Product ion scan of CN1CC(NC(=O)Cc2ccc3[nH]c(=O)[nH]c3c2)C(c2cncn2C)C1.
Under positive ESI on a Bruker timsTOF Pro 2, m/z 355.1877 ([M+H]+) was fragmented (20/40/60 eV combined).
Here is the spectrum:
big peaks (30-100%): 355.188 [C18H23N6O2+]
mid-size peaks (5-30%): 109.076 [C6H9N2+]	121.076 [C7H9N2+]	123.092 [C7H11N2+]	124.088 [C6H10N3+]	147.056 [C8H7N2O+]	162.103 [C9H12N3+]	164.119 [C9H14N3+]	181.145 [C9H17N4+]	192.046	298.131 [C15H16N5O2+]	312.146 [C16H18N5O2+]
small peaks (0-5%): 83.061 [C4H7N2+]	95.061 [C5H7N2+]	133.077 [C8H9N2+]
CCS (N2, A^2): 194.2
